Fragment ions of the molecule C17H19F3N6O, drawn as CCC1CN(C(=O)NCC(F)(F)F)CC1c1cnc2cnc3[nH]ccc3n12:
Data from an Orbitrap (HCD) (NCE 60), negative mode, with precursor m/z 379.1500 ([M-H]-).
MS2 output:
m/z 169.051: 3 <C9H5N4->; 170.059: 56 <C9H6N4->; 171.067: 4 <C9H7N4->; 183.067: 5 <C10H7N4->; 196.062: 3 <C10H6N5->; 197.070: 24 <C10H7N5->; 211.098: 38 <C12H11N4->; 254.140: 100 <C14H16N5->
